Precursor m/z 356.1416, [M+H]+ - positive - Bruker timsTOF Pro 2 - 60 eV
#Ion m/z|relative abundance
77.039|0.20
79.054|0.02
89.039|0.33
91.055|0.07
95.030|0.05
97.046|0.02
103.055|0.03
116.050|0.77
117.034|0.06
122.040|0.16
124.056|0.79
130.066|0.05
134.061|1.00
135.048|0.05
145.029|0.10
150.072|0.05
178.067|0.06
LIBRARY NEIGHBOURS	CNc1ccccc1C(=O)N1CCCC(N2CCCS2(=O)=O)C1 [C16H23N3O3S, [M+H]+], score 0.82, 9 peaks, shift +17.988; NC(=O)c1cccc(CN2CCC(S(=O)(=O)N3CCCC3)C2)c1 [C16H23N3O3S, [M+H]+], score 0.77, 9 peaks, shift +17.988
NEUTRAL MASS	355.1332
FORMULA	C19H18FN3O3
FRAGMENTS	178.067 C10H9FNO+, 150.072 C9H9FN+, 135.048 C8H6FN+, 134.061 C8H8NO+, 124.056 C7H7FN+, 122.040 C7H5FN+, 117.034 C8H5O+, 116.050 C8H6N+
RDBE	12
SMILES	NC(=O)c1ccccc1CC(=O)NC1CCN(c2ccccc2F)C1=O
NAME	2-({[1-(2-fluorophenyl)-2-oxopyrrolidin-3-yl]carbamoyl}methyl)benzamide
